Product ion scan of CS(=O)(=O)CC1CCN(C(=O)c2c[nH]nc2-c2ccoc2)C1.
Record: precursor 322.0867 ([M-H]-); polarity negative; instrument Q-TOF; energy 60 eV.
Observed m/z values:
78.986:8 89.014:14 104.026:6 131.025:44 132.033:63 133.041:24 145.041:23 146.040:25 158.036:5 159.044:5 160.052:100 172.015:11 172.051:14 173.023:11 173.059:5 174.031:8 188.046:21 200.047:13 214.100:27 242.094:16
